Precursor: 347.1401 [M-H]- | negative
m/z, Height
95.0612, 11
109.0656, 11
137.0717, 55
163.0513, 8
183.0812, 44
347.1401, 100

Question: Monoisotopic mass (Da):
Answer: 348.1474
Question: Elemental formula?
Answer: C21H20N2O3
Question: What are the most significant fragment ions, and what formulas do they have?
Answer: 183.0812 C13H11O-; 137.0717 C7H9N2O-; 109.0656 C7H9O-
Question: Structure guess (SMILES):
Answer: CC(=NNC(=O)C(O)(c1ccccc1)c1ccccc1)c1ccc(C)o1
Question: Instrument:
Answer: Orbitrap ID-X
Question: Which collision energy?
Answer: NCE 20
